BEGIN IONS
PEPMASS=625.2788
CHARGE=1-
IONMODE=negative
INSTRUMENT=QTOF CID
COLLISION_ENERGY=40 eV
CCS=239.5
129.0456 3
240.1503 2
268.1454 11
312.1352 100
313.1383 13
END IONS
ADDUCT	[2M-H]-
FORMULA	C17H19N3O3
FRAGMENTS	312.1352 C17H18N3O3-, 268.1454 C16H18N3O-, 129.0456 C8H5N2-
GROUPS	carboxylic acid; amide; benzene ring; piperidine
SMILES	O=C(O)CCC1CCCN(C(=O)c2ccc3nccnc3c2)C1
